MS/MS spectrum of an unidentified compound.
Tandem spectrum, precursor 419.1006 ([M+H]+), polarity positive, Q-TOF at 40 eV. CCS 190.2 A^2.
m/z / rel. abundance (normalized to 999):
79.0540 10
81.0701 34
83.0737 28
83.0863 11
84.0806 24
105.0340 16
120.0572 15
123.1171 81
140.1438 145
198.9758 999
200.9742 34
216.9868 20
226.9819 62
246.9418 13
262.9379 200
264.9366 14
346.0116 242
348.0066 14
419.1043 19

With [M+H]+ as the ion type, we get M = 419.1006 - 1.0073 = 418.0933.
Elemental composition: C17H27BrN2O3S, +1.8 ppm, RDBE 5.
Sub-formulas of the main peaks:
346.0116 C13H17BrNO3S+, loss of C4H11N
262.9379 C8H8BrO3S+, loss of C9H20N2
198.9758 C8H8BrO+, loss of C9H20N2O2S
140.1438 C9H18N+, loss of C8H10BrNO3S
123.1171 C9H15+, loss of C8H13BrN2O3S
81.0701 C6H9+, loss of C11H19BrN2O3S
For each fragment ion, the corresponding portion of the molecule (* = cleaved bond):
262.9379 *S(=O)(=O)c1cc(OC)c(Br)cc1C
198.9758 *c1cc(OC)c(Br)cc1C
140.1438 *C1CC(C)(C)NC(C)(C)C1
Best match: COc1cc(S(=O)(=O)NC2CC(C)(C)NC(C)(C)C2)c(C)cc1Br [C17H27BrN2O3S]
